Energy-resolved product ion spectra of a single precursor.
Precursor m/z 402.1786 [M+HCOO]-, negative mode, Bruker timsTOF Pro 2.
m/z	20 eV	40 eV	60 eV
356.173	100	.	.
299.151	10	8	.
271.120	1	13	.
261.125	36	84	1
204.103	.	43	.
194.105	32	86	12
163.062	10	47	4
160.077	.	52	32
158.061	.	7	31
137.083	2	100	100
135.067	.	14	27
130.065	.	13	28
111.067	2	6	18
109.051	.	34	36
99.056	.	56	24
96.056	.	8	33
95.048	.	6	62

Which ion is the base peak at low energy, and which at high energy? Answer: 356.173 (C18H22N5O3-) and 137.083 (C6H9N4-), respectively.
Question: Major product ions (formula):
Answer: 356.173 C18H22N5O3-; 299.151 C16H19N4O2-; 271.120 C14H15N4O2-; 261.125 C14H17N2O3-; 204.103 C12H14NO2-; 194.105 C8H12N5O-; 163.062 C7H7N4O-; 160.077 C10H10NO-
Question: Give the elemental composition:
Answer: C18H23N5O3
Question: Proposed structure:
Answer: CNC(=O)C1Cn2c(C)nnc2CN1C(=O)CCc1ccccc1OC
